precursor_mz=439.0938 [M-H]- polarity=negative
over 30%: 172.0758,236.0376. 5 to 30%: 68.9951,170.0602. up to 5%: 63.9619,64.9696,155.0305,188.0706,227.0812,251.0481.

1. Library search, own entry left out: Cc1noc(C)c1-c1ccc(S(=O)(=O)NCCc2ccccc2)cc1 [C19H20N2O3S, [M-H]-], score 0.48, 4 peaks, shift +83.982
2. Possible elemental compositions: C21H12F4N6O (+0.5 ppm), C20H19F3N2O4S (-1.6 ppm), C17H20F4N2O5S (-4.2 ppm); 162 CHNOPSFCl formulas within 5 ppm
3. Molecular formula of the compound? C20H19F3N2O4S
4. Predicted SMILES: O=C1CCc2cc(S(=O)(=O)NCC(O)(c3ccccc3)C(F)(F)F)cc3c2N1CC3
5. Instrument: Orbitrap ID-X
6. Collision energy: NCE 60%
